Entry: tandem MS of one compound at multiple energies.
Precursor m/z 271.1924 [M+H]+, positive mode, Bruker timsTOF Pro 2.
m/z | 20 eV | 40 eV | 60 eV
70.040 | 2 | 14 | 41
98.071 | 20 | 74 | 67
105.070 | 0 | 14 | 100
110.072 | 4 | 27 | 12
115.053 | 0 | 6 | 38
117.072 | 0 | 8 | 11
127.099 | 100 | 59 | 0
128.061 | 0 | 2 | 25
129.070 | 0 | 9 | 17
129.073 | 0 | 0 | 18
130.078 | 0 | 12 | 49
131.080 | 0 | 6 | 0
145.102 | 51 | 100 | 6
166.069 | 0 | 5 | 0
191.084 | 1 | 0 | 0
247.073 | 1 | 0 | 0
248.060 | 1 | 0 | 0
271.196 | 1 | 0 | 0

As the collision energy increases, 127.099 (C5H11N4+) gives way to 105.070 (C8H9+) as the dominant ion.
Identify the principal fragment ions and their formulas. 145.102 C11H13+; 130.078 C10H10+; 129.070 C10H9+; 128.061 C10H8+; 127.099 C5H11N4+; 117.072 C9H9+; 115.053 C9H7+; 110.072 C5H8N3+. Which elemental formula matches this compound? C16H22N4. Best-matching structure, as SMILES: CCn1cnnc1CNC1c2cc(C)ccc2CC1C.
